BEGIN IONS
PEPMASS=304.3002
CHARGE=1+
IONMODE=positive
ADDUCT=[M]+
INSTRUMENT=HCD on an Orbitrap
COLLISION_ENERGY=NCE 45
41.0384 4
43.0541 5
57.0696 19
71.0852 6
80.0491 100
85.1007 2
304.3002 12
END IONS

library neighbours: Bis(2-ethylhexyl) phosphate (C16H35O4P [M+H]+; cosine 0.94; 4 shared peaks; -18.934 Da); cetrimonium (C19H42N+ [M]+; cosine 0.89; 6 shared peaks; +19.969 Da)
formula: C21H38N+
diagnostic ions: 57.0696 = butyl cation
groups: pyridine; long alkyl chain
smiles: CCCCCCCCCCCCCCCC[n+]1ccccc1
name: Cetylpyridinium
